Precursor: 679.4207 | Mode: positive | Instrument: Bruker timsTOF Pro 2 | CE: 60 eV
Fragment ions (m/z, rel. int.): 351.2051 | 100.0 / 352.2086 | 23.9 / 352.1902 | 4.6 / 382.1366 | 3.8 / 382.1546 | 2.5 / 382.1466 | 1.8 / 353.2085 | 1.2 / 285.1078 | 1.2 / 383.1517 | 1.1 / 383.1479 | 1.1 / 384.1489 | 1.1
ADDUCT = [2M+Na]+
FORMULA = C20H28N2O2
FRAGMENTS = 351.2051 C20H28N2NaO2+
